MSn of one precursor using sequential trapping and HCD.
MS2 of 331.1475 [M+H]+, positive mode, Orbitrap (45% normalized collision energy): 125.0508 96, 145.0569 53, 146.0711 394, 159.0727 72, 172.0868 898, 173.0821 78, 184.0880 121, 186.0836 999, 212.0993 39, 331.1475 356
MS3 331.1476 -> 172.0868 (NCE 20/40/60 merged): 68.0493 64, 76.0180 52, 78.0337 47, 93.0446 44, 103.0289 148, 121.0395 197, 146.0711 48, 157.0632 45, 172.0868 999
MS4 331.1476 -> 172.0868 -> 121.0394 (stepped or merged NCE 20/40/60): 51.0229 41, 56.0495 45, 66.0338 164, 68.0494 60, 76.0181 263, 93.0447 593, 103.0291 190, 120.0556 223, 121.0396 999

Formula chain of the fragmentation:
C16H17F2N6+ -(C6H7F2N3)-> C10H10N3+
FORMULA	C16H16F2N6
NAME	2-{4-[6-(difluoromethyl)-2-methylpyrimidin-4-yl]piperazin-1-yl}pyridine-3-carbonitrile
SMILES	Cc1nc(C(F)F)cc(N2CCN(c3ncccc3C#N)CC2)n1
